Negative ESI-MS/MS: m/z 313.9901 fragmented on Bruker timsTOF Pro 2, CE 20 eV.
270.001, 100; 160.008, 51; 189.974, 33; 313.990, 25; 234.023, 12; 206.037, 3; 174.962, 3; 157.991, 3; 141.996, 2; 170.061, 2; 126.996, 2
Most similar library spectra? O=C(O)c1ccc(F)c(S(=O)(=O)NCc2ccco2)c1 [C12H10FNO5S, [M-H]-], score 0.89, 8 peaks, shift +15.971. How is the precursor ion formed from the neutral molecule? [M-H]-. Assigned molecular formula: C12H10ClNO5S. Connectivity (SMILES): O=C(O)c1ccc(Cl)c(S(=O)(=O)NCc2ccco2)c1.
